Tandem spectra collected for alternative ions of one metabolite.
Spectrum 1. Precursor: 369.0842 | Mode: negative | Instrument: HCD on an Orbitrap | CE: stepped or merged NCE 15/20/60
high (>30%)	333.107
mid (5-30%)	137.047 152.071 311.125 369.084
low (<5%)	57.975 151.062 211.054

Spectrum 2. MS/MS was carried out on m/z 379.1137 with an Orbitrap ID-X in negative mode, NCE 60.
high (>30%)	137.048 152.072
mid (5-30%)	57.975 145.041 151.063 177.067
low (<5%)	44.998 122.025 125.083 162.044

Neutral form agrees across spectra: 334.1148 from 369.0842 as [M+Cl]-; 334.1155 from 379.1137 as [M+HCOO]-.
FORMULA	C17H19FN2O2S
FRAGMENTS	from the [M+HCOO]- precursor, 152.072 C8H10NO2-; 137.048 C7H7NO2-; 57.975 CNS-
SMILES	N(CCc1ccc(F)cc1)C(=S)Nc1cc(OC)cc(OC)c1
NAME	1-(3,5-dimethoxyphenyl)-3-[2-(4-fluorophenyl)ethyl]thiourea
